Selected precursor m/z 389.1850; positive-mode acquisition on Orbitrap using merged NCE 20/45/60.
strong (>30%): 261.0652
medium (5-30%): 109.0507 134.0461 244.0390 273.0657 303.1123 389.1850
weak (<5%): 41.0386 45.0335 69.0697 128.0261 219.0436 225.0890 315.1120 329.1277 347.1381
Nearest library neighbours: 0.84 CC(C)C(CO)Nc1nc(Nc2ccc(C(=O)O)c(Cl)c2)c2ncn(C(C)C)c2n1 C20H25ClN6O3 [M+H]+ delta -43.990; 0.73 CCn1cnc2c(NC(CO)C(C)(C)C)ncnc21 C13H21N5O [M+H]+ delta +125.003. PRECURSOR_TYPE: [M+H]+. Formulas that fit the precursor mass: C18H25N6O2P (+0.2 ppm), C19H25ClN6O (-0.3 ppm), C18H35Cl2FOS (+1.9 ppm); 49 CHNOPSFCl formulas within 5 ppm. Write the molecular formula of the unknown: C19H25ClN6O. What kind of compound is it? Organoheterocyclic compounds > Imidazopyrimidines > Purines and purine derivatives. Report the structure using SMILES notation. CC(C)C(CO)Nc1nc(Nc2cccc(Cl)c2)c2ncn(C(C)C)c2n1. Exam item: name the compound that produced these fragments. purvalanol A.
